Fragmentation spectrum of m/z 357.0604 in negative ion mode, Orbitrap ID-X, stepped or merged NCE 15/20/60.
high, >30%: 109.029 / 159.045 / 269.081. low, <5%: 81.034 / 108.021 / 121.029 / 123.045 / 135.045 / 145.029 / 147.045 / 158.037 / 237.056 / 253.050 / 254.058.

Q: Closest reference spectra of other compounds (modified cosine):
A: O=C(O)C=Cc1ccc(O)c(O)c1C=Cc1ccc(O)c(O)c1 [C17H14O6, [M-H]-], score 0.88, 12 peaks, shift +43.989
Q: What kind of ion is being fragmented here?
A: [M-H]-
Q: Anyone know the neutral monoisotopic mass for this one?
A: 358.0689
Q: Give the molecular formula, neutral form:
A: C18H14O8
Q: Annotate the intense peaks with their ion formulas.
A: 269.081 C16H13O4-, 159.045 C10H7O2-, 109.029 C6H5O2-
Q: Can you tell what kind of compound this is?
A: Stilbenes
Q: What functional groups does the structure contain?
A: carboxylic acid, phenol, benzene ring
Q: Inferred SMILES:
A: O=C(O)C=Cc1ccc(O)c(O)c1C(=Cc1ccc(O)c(O)c1)C(=O)O
